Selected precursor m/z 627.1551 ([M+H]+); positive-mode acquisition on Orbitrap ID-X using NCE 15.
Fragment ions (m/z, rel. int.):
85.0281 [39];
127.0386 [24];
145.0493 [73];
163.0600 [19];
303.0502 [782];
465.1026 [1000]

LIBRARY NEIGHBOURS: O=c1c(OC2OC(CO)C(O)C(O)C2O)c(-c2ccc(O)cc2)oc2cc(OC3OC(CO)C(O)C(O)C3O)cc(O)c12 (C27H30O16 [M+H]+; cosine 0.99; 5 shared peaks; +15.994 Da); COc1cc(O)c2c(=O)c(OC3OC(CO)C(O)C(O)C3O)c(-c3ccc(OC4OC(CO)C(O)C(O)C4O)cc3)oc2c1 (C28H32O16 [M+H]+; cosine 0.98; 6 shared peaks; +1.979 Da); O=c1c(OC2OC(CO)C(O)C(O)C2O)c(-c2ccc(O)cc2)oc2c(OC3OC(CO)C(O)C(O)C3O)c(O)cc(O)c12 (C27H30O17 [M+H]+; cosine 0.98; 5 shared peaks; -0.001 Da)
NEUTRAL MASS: 626.1483
CANDIDATE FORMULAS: C27H30O17 (-0.8 ppm), C17H31Cl2F6N8O4P (-1.4 ppm), C17H37Cl2N10O5PS2 (-4.2 ppm); 568 CHNOPSFCl formulas within 5 ppm
FORMULA: C27H30O17
PRECURSOR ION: C27H31O17+
FRAGMENTS: 465.1026 C21H21O12+; 303.0502 C15H11O7+; 145.0493 C6H9O4+; 85.0281 C4H5O2+
CLASS: Flavonoid glycosides
NP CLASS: Shikimates and Phenylpropanoids > Flavonoids
SMILES: O=c1c(OC2OC(CO)C(O)C(O)C2O)c(-c2ccc(OC3OC(CO)C(O)C(O)C3O)c(O)c2)oc2cc(O)cc(O)c12
NAME: Quercetin 3,4'-diglucoside
